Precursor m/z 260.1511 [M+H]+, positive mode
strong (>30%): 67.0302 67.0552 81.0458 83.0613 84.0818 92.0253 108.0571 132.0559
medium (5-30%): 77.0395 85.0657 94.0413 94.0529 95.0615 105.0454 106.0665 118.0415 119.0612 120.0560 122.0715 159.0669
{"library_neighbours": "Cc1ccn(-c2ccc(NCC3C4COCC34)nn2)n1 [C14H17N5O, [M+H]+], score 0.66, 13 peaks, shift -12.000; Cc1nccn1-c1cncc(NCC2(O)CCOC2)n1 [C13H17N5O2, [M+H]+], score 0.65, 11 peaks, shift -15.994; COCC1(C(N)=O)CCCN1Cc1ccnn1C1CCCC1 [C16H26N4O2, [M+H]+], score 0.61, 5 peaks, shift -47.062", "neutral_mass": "259.1433", "formula": "C13H17N5O", "fragments": "108.0571 C5H6N3+, 83.0613 C4H7N2+, 81.0458 C4H5N2+, 67.0552 C5H7+, 67.0302 C3H3N2+", "rdbe": "8", "groups": "alcohol, imidazole", "smiles": "Cc1nccn1-c1cncc(NC2CCCC2O)n1", "instrument": "Bruker timsTOF Pro 2", "collision_energy": "60 eV", "ccs": "164.0"}
